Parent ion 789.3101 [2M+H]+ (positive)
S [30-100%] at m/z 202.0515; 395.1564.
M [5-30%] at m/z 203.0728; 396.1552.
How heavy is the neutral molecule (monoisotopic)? 394.1504. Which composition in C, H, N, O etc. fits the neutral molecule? C20H21F3N2O3. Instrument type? Bruker timsTOF Pro 2. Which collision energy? 20/40/60 eV combined. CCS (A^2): 254.8.
